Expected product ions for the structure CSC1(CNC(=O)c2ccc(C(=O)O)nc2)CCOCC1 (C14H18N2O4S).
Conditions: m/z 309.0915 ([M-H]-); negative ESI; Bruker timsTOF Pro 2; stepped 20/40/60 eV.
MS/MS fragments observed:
```
m/z: 78.036 | I: 4
m/z: 187.087 | I: 6
m/z: 217.098 | I: 22
m/z: 265.102 | I: 100
m/z: 309.091 | I: 17
```
